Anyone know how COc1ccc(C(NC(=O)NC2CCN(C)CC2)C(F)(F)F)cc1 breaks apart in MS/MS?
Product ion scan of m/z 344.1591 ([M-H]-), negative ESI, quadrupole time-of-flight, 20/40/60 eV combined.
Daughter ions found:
++ 5-30%: 68.9961, 132.0435, 184.0553, 274.1506, 274.1563 | +++ above 30% of base peak: 102.0350, 164.0518, 344.1598
CCS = 185.8
